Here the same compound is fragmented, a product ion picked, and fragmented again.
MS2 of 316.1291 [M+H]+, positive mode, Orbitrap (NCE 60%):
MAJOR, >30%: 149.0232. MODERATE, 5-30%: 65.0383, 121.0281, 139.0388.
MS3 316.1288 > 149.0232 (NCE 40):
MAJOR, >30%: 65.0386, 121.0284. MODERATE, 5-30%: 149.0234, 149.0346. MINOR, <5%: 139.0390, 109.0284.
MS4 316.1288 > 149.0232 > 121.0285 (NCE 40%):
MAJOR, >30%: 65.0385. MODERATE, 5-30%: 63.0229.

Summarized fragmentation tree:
C16H18N3O4+ -(C8H13N3O)-> C8H5O3+ -(CO)-> C7H5O2+
FORMULA: C16H17N3O4
SMILES: Nc1cc(C2CCN(C(=O)c3ccc4c(c3)OCO4)CC2)no1
NAME: 3-[1-(2H-1,3-BENZODIOXOLE-5-CARBONYL)PIPERIDIN-4-YL]-1,2-OXAZOL-5-AMINE
